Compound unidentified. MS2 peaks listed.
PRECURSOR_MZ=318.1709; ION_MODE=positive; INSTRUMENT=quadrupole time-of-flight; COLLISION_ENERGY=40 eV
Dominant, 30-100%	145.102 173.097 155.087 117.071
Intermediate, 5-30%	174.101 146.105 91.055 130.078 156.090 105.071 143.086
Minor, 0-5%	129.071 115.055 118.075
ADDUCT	[M+H]+
NEUTRAL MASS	317.1627
PRECURSOR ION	C18H24NO4+
FRAGMENTS	173.097 C12H13O+; 155.087 C12H11+; 145.102 C11H13+; 143.086 C11H11+; 130.078 C10H10+; 117.071 C9H9+; 105.071 C8H9+; 91.055 C7H7+
DIAGNOSTIC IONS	91.055 = benzyl/tropylium
FORMULA	C18H23NO4
RDBE	8
GROUPS	carboxylic acid, amide, benzene ring, morpholine
SMILES	CC1(C(=O)O)CN(C(=O)c2cccc3c2CCCCC3)CCO1
